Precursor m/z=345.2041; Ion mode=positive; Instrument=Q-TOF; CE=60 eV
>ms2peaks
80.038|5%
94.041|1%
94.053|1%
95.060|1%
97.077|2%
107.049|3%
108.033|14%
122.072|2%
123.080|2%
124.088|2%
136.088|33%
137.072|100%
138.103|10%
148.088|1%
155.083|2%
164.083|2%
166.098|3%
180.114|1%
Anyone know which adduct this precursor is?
[M+H]+
What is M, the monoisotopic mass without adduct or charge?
344.1961
Which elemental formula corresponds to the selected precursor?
C17H25N6O2+
What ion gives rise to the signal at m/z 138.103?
C7H12N3+
For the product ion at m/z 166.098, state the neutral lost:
C9H13N3O
Determine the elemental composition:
C17H24N6O2
Number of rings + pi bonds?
9
Connectivity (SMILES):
CCCc1cc(C(=O)N2CCOC(c3ccnc(N(C)C)n3)C2)[nH]n1
